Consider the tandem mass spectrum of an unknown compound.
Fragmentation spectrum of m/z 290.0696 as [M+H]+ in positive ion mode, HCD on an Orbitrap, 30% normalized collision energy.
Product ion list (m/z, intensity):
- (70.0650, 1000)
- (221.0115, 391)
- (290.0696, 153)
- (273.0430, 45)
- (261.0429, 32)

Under [M+H]+, neutral M equals 290.0696 - 1.0073 = 289.0623 Da.
Exam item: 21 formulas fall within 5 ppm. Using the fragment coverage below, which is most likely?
C6H14Cl2FN7O +0.8 ppm, 100%
C11H15NO6S +1.1 ppm, 100%
C14H12ClN3O2 +1.8 ppm, 100%
C13H12N3O3P +2.4 ppm, 100%
C11H16Cl2F3N +3.9 ppm, 100%
Tie-break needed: C14H12ClN3O2 = C11H15NO6S on fragment coverage. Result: C14H12ClN3O2 (+1.8 ppm, RDBE 10).
Product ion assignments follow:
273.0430 C14H10ClN2O2+, loss of ammonia (H3N)
261.0429 C13H10ClN2O2+, loss of CH3N
221.0115 C10H6ClN2O2+, loss of C4H7N
70.0650 C4H8N+, loss of C10H5ClN2O2; pyrrolinium (proline/pyrrolidine immonium)
Which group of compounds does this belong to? Organoheterocyclic compounds > Benzofurans
With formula C14H12ClN3O2, the structure that explains the spectrum is O=c1nc(C2CCCN2)[nH]c2c1oc1ccc(Cl)cc12.
